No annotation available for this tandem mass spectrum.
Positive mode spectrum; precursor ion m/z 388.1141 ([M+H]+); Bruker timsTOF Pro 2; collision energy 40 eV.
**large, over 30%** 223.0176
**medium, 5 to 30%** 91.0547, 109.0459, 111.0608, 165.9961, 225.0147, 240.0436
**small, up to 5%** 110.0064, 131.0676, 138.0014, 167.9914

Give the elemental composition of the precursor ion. C16H20F2N3O4S+. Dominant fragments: 223.0176 C9H7N2O3S+, 165.9961 C7H4NO2S+, 111.0608 C7H8F+. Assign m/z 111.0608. C7H8F+. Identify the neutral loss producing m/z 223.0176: C7H13F2NO. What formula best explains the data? C16H19F2N3O4S. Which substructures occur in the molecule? amide, alcohol, thiophene, pyrimidine. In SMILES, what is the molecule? c1(=O)c2cc(C(=O)NCC3(O)CCC(F)(F)CC3)sc2n(C)c(=O)n1C.
